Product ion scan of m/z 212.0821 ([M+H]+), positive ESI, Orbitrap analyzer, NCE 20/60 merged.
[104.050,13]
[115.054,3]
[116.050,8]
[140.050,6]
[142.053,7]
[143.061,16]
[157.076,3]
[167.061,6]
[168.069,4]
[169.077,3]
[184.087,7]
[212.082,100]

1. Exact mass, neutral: 211.0746
2. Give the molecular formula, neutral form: C12H9N3O
3. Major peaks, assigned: 184.087 C11H10N3+; 168.069 C11H8N2+; 167.061 C11H7N2+; 143.061 C9H7N2+; 142.053 C9H6N2+
4. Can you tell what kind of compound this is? Pyridines and derivatives / Bipyridines and oligopyridines
5. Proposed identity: milrinone
6. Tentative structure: [nH]1c(C)c(-c2ccncc2)cc(C#N)c1=O
